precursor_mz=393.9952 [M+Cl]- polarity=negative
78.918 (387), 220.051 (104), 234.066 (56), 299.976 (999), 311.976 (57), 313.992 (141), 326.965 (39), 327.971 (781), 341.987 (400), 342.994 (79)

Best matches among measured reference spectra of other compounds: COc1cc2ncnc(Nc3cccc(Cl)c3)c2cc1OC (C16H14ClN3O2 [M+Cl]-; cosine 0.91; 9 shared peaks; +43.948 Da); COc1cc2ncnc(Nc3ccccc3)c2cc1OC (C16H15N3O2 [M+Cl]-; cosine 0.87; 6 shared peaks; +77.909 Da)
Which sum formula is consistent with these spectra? C16H14BrN3O2
Deduce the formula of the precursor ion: C16H14BrClN3O2-
Key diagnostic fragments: 78.918 = bromide
Output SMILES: COc1cc2ncnc(Nc3cccc(Br)c3)c2cc1OC
Instrument: Orbitrap ID-X
CE: NCE 60
